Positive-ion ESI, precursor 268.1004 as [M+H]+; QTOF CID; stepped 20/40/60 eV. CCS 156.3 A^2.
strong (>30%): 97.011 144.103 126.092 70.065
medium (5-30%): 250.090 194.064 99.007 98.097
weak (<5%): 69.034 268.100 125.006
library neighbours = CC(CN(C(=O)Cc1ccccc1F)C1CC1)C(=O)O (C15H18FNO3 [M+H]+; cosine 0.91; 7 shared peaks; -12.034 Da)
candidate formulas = C13H17NO3S (+0.8 ppm), C9H16F2N3O2P (-6.4 ppm), C13H14FNO4 (+9.1 ppm), C12H20Cl2FN (-9.6 ppm); 19 CHNOPSFCl formulas within 10 ppm
formula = C13H17NO3S
precursor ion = C13H18NO3S+
neutral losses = H2O (water) to 250.090
rdbe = 6
smiles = CC(CN(C(=O)Cc1ccsc1)C1CC1)C(=O)O
name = 3-[N-cyclopropyl-2-(thiophen-3-yl)acetamido]-2-methylpropanoic acid
